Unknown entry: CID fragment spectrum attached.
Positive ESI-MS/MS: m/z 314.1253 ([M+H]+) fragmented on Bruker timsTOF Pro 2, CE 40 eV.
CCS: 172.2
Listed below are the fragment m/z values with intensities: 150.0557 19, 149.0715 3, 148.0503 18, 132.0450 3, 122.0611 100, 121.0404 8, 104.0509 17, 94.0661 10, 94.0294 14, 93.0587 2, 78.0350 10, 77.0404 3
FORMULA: C15H15N5O3
SMILES: c1ccc(-c2n[nH]c(CNC(=O)c3ncccc3OCC)n2)o1
